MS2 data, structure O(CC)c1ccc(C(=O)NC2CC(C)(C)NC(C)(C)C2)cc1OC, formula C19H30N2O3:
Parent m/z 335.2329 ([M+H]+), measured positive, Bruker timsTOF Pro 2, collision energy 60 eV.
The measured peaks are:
(179.070 | 7);(151.039 | 100);(123.044 | 53);(108.021 | 21);(93.034 | 11);(81.070 | 11);(79.054 | 5);(77.039 | 10)
Ion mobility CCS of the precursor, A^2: 189.7
